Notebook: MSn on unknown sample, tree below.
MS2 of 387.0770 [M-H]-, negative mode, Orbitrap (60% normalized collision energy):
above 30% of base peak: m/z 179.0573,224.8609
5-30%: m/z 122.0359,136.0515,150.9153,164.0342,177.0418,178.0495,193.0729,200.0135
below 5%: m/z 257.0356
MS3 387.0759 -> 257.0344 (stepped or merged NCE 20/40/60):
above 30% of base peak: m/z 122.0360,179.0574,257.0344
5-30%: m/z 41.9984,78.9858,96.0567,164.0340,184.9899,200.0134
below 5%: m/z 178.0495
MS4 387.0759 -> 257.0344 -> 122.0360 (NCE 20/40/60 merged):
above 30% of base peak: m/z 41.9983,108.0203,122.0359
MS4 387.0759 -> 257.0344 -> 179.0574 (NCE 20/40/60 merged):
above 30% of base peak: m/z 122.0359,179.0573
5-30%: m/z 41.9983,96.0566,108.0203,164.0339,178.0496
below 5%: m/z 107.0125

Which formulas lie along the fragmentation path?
C17H15N4O5S- -(C9H6O)-> C8H9N4O4S- -(CH2O2S)-> C7H7N4O2-
Formula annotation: C17H16N4O5S
Inferred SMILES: Cn1c(=O)c2c(nc(S(C)(=O)=O)n2C)n(CC#Cc2cccc(O)c2)c1=O
